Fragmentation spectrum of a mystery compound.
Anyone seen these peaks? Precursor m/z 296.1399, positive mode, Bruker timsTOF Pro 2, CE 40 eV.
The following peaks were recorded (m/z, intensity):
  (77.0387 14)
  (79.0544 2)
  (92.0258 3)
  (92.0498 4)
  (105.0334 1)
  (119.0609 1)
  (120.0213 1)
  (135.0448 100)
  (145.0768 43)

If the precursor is [M+H]+, then M = 296.1399 - 1.0073 = 295.1326 Da.
Of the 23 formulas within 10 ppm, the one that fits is C17H17N3O2 (+1.9 ppm, RDBE 11).
Fragments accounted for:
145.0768 C9H9N2+, loss of C8H9NO2
135.0448 C8H7O2+, loss of C9H11N3; methylenedioxybenzyl or methoxybenzoyl
92.0498 C6H6N+, loss of C11H12N2O2
77.0387 C6H5+, loss of C11H13N3O2; phenyl
So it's COc1ccccc1C(=O)NC(C)c1nc2ccccc2[nH]1, which fits C17H17N3O2.
